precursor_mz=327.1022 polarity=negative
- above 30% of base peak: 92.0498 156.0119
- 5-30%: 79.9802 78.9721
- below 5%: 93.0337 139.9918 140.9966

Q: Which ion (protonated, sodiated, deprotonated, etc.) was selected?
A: [M-H]-
Q: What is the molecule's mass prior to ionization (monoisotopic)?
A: 328.1093
Q: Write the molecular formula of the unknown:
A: C14H20N2O5S
Q: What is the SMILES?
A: C(=O)(NCC(CC(C)C)C(=O)O)c1ccc(S(N)(=O)=O)cc1
Q: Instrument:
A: Bruker timsTOF Pro 2
Q: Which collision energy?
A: 60 eV
Q: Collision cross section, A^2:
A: 196.1
